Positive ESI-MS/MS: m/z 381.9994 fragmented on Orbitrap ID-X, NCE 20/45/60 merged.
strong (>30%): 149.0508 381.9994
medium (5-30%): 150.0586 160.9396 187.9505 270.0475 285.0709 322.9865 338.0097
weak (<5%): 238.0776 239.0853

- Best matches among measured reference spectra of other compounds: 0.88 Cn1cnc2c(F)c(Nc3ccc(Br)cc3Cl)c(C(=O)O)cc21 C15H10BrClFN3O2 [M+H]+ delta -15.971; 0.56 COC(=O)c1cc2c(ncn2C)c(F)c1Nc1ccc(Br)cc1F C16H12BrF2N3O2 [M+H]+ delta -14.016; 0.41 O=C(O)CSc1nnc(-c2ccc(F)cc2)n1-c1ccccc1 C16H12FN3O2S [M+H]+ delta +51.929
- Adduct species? [M+H]+
- Write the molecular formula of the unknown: C15H10BrF2N3O2
- State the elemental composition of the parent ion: C15H11BrF2N3O2+
- What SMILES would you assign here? Cn1cnc2c(F)c(Nc3ccc(Br)cc3F)c(C(=O)O)cc21
